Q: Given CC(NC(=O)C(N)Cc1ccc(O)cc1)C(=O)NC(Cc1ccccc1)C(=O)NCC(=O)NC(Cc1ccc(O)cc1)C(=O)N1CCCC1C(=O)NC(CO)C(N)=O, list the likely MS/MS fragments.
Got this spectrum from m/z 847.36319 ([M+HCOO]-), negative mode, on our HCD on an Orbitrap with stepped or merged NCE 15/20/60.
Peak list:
Big peaks [30-100%]: 119.04983 [C8H7O-]; 144.07747 [C5H10N3O2-]; 170.09321 [C7H12N3O2-]; 199.08726 [C12H11N2O-]; 209.10382 [C9H13N4O2-]; 250.11905 [C12H16N3O3-]; 771.34494 [C39H47N8O9-]; 801.35518 [C40H49N8O10-]
